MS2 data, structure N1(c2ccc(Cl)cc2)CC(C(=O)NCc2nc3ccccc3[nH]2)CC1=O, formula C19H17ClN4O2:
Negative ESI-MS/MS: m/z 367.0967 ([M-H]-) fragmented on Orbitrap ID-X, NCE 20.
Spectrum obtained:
44.9977 10
98.0242 16 C4H4NO2-
110.0242 11 C5H4NO2-
126.0110 6 C6H5ClN-
228.0771 100 C12H10N3O2-
240.0772 86 C13H10N3O2-
